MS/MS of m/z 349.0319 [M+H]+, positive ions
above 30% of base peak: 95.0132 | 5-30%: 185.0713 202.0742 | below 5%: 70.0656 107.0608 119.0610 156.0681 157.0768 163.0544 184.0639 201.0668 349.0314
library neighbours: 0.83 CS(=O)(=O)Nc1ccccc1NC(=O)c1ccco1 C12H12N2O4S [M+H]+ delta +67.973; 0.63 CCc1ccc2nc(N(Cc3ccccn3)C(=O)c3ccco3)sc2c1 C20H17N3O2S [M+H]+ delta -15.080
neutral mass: 348.0238
formula: C15H12N2O4S2
smiles: O=C(Nc1ccccc1NS(=O)(=O)c1cccs1)c1ccoc1
instrument: Bruker timsTOF Pro 2
collision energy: 20/40/60 eV combined
ccs: 170.3
